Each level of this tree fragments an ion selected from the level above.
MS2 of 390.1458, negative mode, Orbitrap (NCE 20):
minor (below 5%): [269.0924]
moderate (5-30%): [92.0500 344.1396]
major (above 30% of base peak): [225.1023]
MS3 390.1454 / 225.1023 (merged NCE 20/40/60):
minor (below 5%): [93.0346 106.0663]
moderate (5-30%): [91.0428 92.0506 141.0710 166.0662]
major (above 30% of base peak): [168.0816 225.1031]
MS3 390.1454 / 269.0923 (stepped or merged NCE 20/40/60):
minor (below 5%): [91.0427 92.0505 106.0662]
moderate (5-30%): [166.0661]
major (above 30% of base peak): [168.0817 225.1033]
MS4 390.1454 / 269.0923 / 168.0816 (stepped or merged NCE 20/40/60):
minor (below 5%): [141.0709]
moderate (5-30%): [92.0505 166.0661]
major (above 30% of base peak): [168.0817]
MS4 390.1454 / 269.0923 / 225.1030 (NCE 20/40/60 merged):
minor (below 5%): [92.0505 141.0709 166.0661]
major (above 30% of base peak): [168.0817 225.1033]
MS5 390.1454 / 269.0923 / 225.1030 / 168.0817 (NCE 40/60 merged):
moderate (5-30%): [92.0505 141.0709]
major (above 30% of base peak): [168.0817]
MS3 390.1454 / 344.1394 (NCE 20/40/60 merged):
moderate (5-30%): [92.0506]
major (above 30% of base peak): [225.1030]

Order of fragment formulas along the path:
C22H20N3O4-, minus C8H7NO3 gives C14H13N2O-
C22H20N3O4-, minus CH2O2 gives C21H18N3O2-
{"adduct": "[M+HCOO]-", "formula": "C21H19N3O2", "smiles": "c1c(NC(=O)Nc2ccccc2)cccc1C(=O)N(C)c1ccccc1"}
